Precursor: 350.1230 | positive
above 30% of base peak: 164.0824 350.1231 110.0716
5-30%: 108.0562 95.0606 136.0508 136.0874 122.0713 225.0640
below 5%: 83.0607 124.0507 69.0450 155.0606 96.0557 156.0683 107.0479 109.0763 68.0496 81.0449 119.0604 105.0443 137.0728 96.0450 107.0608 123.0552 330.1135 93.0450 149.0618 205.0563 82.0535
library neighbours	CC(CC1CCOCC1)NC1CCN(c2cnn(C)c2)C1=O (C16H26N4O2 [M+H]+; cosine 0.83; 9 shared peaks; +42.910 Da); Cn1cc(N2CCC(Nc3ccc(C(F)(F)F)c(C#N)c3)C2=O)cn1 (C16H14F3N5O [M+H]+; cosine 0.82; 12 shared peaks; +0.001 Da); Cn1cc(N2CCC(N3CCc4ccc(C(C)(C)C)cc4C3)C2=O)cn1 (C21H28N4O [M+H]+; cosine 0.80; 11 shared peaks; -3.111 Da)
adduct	[M+H]+
formula	C16H14F3N5O
fragments	164.0824 C8H10N3O+, 110.0716 C5H8N3+, 108.0562 C5H6N3+
smiles	Cn1cc(N2CCC(Nc3ccc(C(F)(F)F)cc3C#N)C2=O)cn1
name	2-{[1-(1-methyl-1H-pyrazol-4-yl)-2-oxopyrrolidin-3-yl]amino}-5-(trifluoromethyl)benzonitrile
instrument	Bruker timsTOF Pro 2
collision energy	stepped 20/40/60 eV
ccs	181.6
